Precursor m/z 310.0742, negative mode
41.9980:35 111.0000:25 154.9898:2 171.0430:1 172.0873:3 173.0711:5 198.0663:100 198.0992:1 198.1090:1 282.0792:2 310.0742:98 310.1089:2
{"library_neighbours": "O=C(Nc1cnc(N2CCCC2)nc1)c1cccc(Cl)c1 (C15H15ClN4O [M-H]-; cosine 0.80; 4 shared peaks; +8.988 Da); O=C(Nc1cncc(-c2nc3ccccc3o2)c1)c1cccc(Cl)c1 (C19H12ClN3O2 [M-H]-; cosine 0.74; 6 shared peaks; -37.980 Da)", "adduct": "[M-H]-", "formula": "C17H14ClN3O", "diagnostic_ions": "41.9980 = cyanate", "smiles": "Cc1nc2ccc(NC(=O)c3ccc(Cl)cc3)cc2nc1C", "name": "4-chloro-N-(2,3-dimethyl-6-quinoxalinyl)benzamide", "instrument": "Orbitrap ID-X", "collision_energy": "NCE 45"}
